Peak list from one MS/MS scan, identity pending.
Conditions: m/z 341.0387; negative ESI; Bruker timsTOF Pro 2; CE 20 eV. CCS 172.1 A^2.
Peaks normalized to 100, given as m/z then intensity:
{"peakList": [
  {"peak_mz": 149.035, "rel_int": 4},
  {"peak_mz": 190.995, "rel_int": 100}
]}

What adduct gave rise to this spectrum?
[M-H]-
Monoisotopic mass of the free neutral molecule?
342.0456
Precursor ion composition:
C12H13N4O4S2-
MS2 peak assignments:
190.995 C5H7N2O2S2-, 149.035 C7H5N2O2-
Empirical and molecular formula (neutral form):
C12H14N4O4S2
What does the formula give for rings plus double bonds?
8
Which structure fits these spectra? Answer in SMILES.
c1cnc(CC(NS(=O)(=O)c2cnc(CC)s2)C(=O)O)nc1
